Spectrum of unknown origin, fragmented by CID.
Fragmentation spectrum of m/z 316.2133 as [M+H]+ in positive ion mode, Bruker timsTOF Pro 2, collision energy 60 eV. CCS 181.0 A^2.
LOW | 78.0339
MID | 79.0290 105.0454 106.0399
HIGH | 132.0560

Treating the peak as [M+H]+ leaves a neutral of 316.2133 - 1.0073 = 315.2060 Da.
Entry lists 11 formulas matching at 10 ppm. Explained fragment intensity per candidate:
C17H25N5O +0.4 ppm, 100%
C17H33NS2 +1.8 ppm, 0%
C14H26FN5O2 -3.3 ppm, 19%
C15H30N3O2P -4.9 ppm, 14%
C17H30FNOS +8.9 ppm, 7%
C17H25N5O accounts for the largest share of fragment intensity and is selected (+0.4 ppm, RDBE 8).
Fragment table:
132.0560 C7H6N3+, loss of C10H20N2O
78.0339 C5H4N+, loss of C12H22N4O
Proposed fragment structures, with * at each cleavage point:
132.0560 *Cc1cnc2cnccn12
Identity: (cyclopropylmethyl)({[4-({imidazo[1,2-a]pyrazin-3-yl}methyl)morpholin-2-yl]methyl})methylamine, C17H25N5O, structure C1CC1CN(C)CC1CN(Cc2cnc3cnccn23)CCO1.
